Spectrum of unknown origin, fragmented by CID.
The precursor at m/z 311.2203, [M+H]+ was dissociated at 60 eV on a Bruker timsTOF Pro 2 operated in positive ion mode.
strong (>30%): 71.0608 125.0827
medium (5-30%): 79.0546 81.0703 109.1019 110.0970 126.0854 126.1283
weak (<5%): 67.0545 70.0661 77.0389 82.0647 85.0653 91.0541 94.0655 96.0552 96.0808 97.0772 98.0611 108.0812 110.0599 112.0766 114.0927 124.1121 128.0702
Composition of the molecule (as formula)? C14H26N6O2
Which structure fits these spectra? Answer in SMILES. CCCC1(CO)CCCN1C(=O)NCc1nnc(N(C)C)[nH]1
